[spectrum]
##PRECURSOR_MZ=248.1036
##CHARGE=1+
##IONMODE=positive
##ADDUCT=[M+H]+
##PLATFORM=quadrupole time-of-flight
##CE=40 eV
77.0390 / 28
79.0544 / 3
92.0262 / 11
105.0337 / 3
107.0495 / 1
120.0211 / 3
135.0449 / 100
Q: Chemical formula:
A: C12H13N3O3
Q: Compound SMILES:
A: n1onc(NC(=O)c2ccccc2OC)c1CC
